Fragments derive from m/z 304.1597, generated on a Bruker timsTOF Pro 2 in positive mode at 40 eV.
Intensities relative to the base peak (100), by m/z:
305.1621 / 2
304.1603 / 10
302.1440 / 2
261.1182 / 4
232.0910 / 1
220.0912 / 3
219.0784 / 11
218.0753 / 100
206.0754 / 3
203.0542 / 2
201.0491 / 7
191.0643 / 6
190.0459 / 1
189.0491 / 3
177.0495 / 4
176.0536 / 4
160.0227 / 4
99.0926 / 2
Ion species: [M+H]+. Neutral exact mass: 303.1518. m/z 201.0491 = C11H9N2S+. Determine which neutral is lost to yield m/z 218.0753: C4H10N2. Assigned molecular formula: C15H21N5S. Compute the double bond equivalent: 8. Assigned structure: Nc1nc(CN2CCNCC2)nc2sc3c(c12)CCCC3. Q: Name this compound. 5-[(piperazin-1-yl)methyl]-8-thia-4,6-diazatricyclo[7.4.0.0,2,7]trideca-1(9),2,4,6-tetraen-3-amine.
